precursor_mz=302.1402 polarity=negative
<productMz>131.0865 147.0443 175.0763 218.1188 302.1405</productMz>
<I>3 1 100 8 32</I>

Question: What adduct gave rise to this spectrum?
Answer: [M-H]-
Question: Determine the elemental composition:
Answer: C17H21NO4
Question: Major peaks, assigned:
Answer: 218.1188 C13H16NO2-; 175.0763 C11H11O2-
Question: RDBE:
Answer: 8
Question: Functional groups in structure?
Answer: carboxylic acid; amide; benzene ring; morpholine
Question: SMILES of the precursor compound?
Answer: O=C(O)CC1CN(C(=O)c2ccc(C3CCC3)cc2)CCO1
Question: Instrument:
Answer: Bruker timsTOF Pro 2
Question: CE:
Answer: 20 eV
Question: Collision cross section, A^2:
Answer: 181.0
